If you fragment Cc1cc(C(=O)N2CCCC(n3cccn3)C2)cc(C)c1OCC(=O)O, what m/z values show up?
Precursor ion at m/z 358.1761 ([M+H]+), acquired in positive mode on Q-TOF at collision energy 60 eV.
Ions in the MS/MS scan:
    149.060 ... 100
    91.054 ... 31
    120.057 ... 28
    121.065 ... 27
    77.039 ... 17
    207.065 ... 14
    137.060 ... 14
    93.070 ... 11
